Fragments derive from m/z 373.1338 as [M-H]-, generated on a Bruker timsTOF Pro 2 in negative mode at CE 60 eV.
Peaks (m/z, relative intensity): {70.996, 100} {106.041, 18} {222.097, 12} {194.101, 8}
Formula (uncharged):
C18H22N4O3S
What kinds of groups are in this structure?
carboxylic acid, amide, pyrrolidine, pyrazole, thiazole
Give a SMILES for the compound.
Cc1nc(-c2cnn(C)c2)sc1C(=O)N1C(C(=O)O)CC2CCCCC21
